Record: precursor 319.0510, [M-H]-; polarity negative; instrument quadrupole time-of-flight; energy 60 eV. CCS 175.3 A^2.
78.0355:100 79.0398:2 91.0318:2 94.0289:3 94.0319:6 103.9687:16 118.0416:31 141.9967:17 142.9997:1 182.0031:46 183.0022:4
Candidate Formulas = C13H18ClFN2S2 (-0.4 ppm), C13H12N4O4S (+1.1 ppm), C8H13ClN8O2S (+3.8 ppm), C10H22ClO5PS (-9.8 ppm); 85 CHNOPSFCl formulas within 10 ppm
Formula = C13H12N4O4S
Precursor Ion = C13H11N4O4S-
Fragments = 182.0031 C6H4N3O2S-; 141.9967 C5H4NO2S-; 118.0416 C6H4N3-; 78.0355 C5H4N-
Smiles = Cc1cc(-c2nnc(NS(=O)(=O)c3cccnc3)o2)c(C)o1
